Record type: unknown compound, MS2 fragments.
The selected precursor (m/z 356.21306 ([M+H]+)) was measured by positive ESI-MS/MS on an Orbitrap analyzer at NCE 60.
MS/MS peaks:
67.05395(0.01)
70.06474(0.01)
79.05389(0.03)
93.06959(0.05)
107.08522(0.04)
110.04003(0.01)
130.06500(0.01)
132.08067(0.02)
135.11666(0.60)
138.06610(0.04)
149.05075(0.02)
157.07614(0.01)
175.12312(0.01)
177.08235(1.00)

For [M+H]+ the neutral molecule weighs 356.21306 - 1.0073 = 355.2058.
Taking C21H26FN3O from the 15 candidates at 5 ppm (-0.6 ppm error, RDBE 10).
Going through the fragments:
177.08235 C10H10FN2+, loss of C11H17NO
135.11666 C10H15+, loss of C11H12FN3O
107.08522 C8H11+, loss of C13H16FN3O
93.06959 C7H9+, loss of C14H18FN3O
79.05389 C6H7+, loss of C15H20FN3O
In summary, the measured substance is Cn1c(CCNC(=O)C23CC4CC(CC(C4)C2)C3)nc2ccc(F)cc21, of composition C21H26FN3O.
Similar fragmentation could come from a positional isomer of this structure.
